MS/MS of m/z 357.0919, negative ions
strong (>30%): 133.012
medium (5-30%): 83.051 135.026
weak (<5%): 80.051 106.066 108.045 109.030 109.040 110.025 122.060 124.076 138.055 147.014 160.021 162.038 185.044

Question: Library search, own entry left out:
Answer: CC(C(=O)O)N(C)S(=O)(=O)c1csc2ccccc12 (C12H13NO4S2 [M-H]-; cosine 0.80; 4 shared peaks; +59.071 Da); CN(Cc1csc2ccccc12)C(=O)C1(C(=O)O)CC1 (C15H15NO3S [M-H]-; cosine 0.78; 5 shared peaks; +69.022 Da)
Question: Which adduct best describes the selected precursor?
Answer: [M-H]-
Question: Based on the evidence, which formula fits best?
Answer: C18H18N2O4S
Question: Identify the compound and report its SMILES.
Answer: Cc1noc(C)c1C(C)C(=O)NCc1c(C(=O)O)sc2ccccc12
Question: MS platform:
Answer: Bruker timsTOF Pro 2
Question: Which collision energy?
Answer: 60 eV
Question: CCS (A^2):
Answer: 186.1
